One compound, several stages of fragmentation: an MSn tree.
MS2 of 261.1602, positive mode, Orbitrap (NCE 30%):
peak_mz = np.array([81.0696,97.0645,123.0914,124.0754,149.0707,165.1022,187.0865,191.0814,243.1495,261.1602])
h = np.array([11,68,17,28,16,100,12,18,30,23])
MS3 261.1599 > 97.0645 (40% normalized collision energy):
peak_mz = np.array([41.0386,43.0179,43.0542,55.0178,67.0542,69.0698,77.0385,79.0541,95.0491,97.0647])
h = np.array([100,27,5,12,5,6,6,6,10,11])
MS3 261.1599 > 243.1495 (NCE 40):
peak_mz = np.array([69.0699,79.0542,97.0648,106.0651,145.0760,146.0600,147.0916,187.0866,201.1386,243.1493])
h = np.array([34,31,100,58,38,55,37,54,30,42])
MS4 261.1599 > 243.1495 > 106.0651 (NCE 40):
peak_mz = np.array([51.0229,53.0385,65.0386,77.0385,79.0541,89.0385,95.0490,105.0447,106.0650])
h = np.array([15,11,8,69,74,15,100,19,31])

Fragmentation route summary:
C15H21N2O2+ -(C9H12N2O)-> C6H9O+
C15H21N2O2+ -(H2O)-> C15H19N2O+ -(C8H11NO)-> C7H8N+
1. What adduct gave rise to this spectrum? [M+H]+
2. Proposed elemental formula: C15H20N2O2
3. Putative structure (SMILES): O=C(C)Nc1cccc(NC(=O)C2CC2(C)C)c1C
